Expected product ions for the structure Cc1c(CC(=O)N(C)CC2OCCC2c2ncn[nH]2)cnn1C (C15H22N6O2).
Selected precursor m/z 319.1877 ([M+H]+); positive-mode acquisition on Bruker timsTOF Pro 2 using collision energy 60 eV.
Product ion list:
[
78.0340|3 C5H4N+
82.0408|6 C3H4N3+
83.0491|3 C5H7O+
93.0454|2 C5H5N2+
96.0567|5 C4H6N3+
107.0480|2
108.0562|7 C5H6N3+
109.0766|100 C6H9N2+
110.0723|25 C5H8N3+
122.0714|17 C6H8N3+
124.0502|2 C5H6N3O+
124.0867|6 C6H10N3+
152.0817|18 C7H10N3O+
]
Collision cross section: 177.3
